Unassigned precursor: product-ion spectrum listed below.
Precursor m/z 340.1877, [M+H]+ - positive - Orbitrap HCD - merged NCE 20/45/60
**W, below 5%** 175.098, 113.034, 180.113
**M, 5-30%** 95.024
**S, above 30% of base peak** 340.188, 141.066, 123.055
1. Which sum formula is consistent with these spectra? C17H21N7O
2. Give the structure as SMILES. CCn1ccc(C(=O)N2CCCN(c3nnc4ccccn34)CC2)n1
